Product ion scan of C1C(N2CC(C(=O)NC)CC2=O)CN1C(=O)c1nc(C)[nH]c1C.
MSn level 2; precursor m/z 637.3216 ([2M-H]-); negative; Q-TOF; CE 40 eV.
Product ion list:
high, > 30 %: [318.1570]
mid, 5–30 %: [193.1097	205.1101]
low, ≤ 5 %: [112.0399]
